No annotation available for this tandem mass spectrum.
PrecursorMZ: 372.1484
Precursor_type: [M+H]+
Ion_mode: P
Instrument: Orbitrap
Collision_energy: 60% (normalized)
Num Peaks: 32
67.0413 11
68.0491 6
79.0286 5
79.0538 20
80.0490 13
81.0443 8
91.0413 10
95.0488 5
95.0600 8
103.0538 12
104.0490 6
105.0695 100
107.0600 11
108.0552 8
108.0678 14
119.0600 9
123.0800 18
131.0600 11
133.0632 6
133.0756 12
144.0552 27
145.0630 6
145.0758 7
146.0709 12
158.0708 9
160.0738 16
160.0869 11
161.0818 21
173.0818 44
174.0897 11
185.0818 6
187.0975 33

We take [M+H]+, so the intact neutral weighs 372.1484 - 1.0073 = 371.1411 Da.
Even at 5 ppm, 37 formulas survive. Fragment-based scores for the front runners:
C18H21N5O2S -1.3 ppm, 98%
C15H19F2N5O4 +1.7 ppm, 98%
C16H15F2N9 -2.0 ppm, 93%
C15H22FN5O3S -4.4 ppm, 98%
C18H18FN5O3 +4.7 ppm, 98%
Spectrum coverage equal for C18H21N5O2S and C15H19F2N5O4. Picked C18H21N5O2S, -1.3 ppm, RDBE 11.
Annotated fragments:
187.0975 C10H11N4+, loss of C8H11NO2S
173.0818 C9H9N4+, loss of C9H13NO2S
161.0818 C8H9N4+, loss of C10H13NO2S
160.0738 C8H8N4+, loss of C10H14NO2S
105.0695 C8H9+, loss of C10H13N5O2S
Final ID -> Cc1ccc(C)c(S(=O)(=O)NCCNc2ccc(-n3cccc3)nn2)c1 | C18H21N5O2S
